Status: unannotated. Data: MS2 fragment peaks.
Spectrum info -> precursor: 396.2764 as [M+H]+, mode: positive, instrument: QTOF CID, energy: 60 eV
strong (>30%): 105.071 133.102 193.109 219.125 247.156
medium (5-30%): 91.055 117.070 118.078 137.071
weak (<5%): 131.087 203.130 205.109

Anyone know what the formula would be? C23H33N5O
Canonical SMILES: CC(C)c1ccc(CNC2CCCN(c3cc(N4CCOCC4)ncn3)C2)cc1
